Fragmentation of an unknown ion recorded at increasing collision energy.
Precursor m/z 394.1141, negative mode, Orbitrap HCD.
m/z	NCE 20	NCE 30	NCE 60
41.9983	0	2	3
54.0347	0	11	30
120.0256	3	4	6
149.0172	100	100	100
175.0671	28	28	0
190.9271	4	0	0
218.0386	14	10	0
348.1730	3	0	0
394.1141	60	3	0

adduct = [M-H]-
formula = C20H18FN5OS
smiles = Cn1nc(-c2ccc(F)cc2)cc1C(=O)NCCn1ccc(-c2ccsc2)n1
